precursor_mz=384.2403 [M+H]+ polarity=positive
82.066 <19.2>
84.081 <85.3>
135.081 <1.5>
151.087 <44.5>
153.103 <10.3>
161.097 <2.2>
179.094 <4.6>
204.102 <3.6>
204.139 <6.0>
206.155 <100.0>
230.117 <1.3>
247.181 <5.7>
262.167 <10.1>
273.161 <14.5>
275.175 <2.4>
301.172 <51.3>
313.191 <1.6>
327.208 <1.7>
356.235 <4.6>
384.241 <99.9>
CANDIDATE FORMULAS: C21H29N5O2 (+2.3 ppm), C18H30F5N3 (-7.7 ppm), C19H28F3N5 (+8.7 ppm), C21H34FNO2S (+9.4 ppm); 35 CHNOPSFCl formulas within 10 ppm
FORMULA: C21H29N5O2
FRAGMENTS: 206.155 C13H20NO+; 84.081 C5H10N+; 82.066 C5H8N+
DIAGNOSTIC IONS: 84.081 = tetrahydropyridinium (piperidine type)
SMILES: Cc1ccc(OC2CCN(C(=O)c3cn(C4CCNCC4)nn3)CC2)cc1C
INSTRUMENT: Bruker timsTOF Pro 2
COLLISION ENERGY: 20 eV
CCS: 204.3
